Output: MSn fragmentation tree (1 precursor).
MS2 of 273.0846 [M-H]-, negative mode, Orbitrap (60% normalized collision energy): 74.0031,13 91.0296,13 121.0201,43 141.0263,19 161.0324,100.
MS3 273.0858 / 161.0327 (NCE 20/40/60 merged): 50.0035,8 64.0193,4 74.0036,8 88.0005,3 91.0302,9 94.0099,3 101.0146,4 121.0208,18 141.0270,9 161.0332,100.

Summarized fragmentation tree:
C12H12F3N2O2-, minus C6H8O2 gives C6H4F3N2-
{"formula": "C12H13F3N2O2", "smiles": "C1C(C)C(C(=O)O)CN1c1ncccc1C(F)(F)F"}
